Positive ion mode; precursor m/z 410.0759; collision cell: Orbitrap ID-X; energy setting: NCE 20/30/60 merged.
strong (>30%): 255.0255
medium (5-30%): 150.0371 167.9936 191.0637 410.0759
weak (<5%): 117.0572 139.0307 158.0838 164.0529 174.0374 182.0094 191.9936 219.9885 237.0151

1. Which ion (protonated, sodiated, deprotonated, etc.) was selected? [M+H]+
2. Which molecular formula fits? C18H20ClN3O2S2
3. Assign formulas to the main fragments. 255.0255 C10H11N2O2S2+, 191.0637 C10H11N2S+, 174.0374 C10H8NS+, 167.9936 C7H6NS2+
4. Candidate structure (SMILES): c1cc(CCNS(=O)(=O)c2c(C)sc(C)c2-c2cc(C)[nH]n2)ccc1Cl
5. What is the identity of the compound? N-[2-(4-CHLOROPHENYL)ETHYL]-2,5-DIMETHYL-4-(3-METHYL-1H-PYRAZOL-5-YL)THIOPHENE-3-SULFONAMIDE
